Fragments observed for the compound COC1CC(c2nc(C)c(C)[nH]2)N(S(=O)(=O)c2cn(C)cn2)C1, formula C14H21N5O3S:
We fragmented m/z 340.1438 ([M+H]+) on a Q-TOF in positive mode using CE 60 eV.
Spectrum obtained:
70.0659|15
73.0528|14
81.0454|22
82.0534|10
83.0609|14
95.0609|14
97.0767|9
109.0401|21
110.0476|16
110.0845|9
123.0922|100
125.0714|44
129.0124|10
135.0921|19
147.0921|43
151.0870|19
CCS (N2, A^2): 176.6
